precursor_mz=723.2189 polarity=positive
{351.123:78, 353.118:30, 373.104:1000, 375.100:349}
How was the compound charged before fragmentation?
[2M+Na]+
What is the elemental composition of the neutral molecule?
C16H19ClN4O3
Which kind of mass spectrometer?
Bruker timsTOF Pro 2
Which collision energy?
40 eV
Collision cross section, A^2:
250.9
